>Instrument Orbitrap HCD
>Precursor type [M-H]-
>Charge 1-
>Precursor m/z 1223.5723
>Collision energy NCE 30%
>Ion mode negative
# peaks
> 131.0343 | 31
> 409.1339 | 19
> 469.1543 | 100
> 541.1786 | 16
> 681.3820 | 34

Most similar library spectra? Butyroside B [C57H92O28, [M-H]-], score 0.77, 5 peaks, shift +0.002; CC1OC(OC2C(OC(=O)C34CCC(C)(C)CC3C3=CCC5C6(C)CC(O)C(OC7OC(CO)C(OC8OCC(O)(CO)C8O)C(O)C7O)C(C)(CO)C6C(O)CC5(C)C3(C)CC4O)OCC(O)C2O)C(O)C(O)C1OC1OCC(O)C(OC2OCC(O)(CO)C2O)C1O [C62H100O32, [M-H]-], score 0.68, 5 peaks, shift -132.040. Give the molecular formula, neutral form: C57H92O28. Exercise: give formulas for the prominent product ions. 541.1786 C21H33O16-, 469.1543 C18H29O14-, 409.1339 C16H25O12-.
